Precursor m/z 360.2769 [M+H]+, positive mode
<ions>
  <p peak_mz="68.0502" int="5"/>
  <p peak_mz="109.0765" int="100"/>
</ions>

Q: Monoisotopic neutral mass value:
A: 359.2685
Q: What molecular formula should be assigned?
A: C20H33N5O
Q: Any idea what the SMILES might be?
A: CC(C)(C)n1nc(C)c(CNC(c2nccn2C)C2CCOCC2)c1C
Q: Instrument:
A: Bruker timsTOF Pro 2
Q: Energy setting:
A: 60 eV
Q: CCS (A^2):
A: 188.6
